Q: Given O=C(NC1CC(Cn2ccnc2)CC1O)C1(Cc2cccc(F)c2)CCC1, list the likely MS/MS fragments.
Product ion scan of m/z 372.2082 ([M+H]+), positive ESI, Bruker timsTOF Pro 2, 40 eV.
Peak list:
69.046 4%,
79.056 3%,
96.082 3%,
97.066 5%,
109.046 100%,
135.061 8%,
147.093 2%,
163.056 5%,
163.092 67%,
191.087 3%,
208.114 7%,
276.139 3%,
304.172 9%,
344.177 4%,
372.209 14%
CCS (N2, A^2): 186.0
